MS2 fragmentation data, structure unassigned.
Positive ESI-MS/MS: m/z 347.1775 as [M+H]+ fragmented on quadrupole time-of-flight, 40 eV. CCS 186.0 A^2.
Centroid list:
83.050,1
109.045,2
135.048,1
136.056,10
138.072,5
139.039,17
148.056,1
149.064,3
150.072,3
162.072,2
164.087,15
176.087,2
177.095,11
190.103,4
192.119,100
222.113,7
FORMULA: C19H23FN2O3
SMILES: Cc1cc(F)ccc1N1CCCC(NC(=O)c2oc(CO)cc2C)C1
